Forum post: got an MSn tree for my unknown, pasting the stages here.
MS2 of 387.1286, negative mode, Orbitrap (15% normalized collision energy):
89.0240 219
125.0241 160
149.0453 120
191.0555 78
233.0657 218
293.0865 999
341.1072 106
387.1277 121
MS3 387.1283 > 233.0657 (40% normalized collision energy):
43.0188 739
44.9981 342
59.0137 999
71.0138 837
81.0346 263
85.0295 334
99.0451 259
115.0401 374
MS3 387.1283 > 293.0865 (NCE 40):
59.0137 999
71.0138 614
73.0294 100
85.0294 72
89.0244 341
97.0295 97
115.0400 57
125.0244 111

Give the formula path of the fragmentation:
C17H23O10- -(C8H10O3)-> C9H13O7-
C17H23O10- -(C6H6O)-> C11H17O9-
1. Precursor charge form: [M-H]-
2. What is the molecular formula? C17H24O10
3. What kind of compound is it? Carbohydrates and carbohydrate conjugates
4. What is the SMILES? OCC1(O)COC(OCC2OC(Oc3ccccc3)C(O)C(O)C2O)C1O
